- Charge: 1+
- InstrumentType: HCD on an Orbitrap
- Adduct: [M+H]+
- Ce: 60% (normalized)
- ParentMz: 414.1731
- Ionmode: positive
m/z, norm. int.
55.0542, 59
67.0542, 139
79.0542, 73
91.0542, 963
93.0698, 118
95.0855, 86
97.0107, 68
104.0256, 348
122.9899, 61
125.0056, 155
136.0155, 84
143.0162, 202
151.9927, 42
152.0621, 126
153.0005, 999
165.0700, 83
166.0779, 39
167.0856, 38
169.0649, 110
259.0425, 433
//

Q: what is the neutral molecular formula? C23H27NO4S
Fragment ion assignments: 259.0425 C14H11O3S+, 153.0005 C7H5O2S+, 91.0542 C7H7+
Hallmark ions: 91.0542 = benzyl/tropylium
Rings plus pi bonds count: 11
Structure, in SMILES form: CC1(CNC(=O)c2cccc(S(=O)(=O)Cc3ccccc3)c2)CCOC1C1CC1
